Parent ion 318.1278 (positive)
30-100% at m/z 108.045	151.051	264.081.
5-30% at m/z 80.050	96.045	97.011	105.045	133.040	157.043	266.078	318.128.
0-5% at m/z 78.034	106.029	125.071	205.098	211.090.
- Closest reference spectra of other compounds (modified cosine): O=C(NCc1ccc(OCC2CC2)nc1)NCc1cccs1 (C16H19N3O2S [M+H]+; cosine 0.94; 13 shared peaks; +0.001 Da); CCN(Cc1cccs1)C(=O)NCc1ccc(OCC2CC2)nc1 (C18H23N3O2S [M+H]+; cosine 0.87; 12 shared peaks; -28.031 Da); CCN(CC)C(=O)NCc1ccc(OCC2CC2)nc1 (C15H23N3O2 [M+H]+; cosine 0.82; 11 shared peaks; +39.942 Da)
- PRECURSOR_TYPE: [M+H]+
- Calculate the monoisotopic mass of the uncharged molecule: 317.1198
- Possible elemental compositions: C16H19N3O2S (+2.3 ppm), C13H18ClF2N5 (-4.3 ppm), C8H15F4N7O2 (-5.7 ppm), C12H25ClFNO3S (-7.1 ppm), C9H20FN3O8 (-9.2 ppm); 50 CHNOPSFCl formulas within 10 ppm
- What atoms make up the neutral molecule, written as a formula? C16H19N3O2S
- Which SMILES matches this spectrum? C(NC(=O)NCc1ccsc1)c1ccc(OCC2CC2)nc1
- MS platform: Bruker timsTOF Pro 2
- Energy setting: 20/40/60 eV combined
- CCS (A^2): 179.5
